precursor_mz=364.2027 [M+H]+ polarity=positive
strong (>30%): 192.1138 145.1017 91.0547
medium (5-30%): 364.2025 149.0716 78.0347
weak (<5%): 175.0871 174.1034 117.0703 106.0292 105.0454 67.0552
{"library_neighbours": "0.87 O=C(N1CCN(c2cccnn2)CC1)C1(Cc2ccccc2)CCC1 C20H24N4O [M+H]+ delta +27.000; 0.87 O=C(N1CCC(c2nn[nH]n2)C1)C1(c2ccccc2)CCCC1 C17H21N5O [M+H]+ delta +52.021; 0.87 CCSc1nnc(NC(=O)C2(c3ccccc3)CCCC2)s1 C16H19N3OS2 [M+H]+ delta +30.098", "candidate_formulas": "C16H31Cl2N5 (-0.6 ppm), C22H25N3O2 (+2.1 ppm), C19H29ClF3N (+3.7 ppm), C17H31FNO4P (-5.6 ppm), C15H30N3O5P (+8.6 ppm); 43 CHNOPSFCl formulas within 10 ppm", "formula": "C22H25N3O2", "smiles": "O=C(c1ccccn1)N1CCN(C(=O)C2(c3ccccc3)CCCC2)CC1", "instrument": "Bruker timsTOF Pro 2", "collision_energy": "20/40/60 eV combined", "ccs": "182.3"}
